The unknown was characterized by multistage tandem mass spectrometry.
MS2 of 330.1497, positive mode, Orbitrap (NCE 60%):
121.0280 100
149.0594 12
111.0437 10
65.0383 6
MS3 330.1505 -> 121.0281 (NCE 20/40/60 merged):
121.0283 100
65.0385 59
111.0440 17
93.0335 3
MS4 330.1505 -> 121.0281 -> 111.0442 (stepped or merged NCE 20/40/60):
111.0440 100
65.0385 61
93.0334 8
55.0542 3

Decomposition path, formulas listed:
C19H21FNO3+ -(C12H16FNO)-> C7H5O2+
Adduct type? [M+H]+
Formula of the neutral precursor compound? C19H20FNO3
Tentative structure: CCOc1ccc(C(=O)N2CCOC(c3cccc(F)c3)C2)cc1
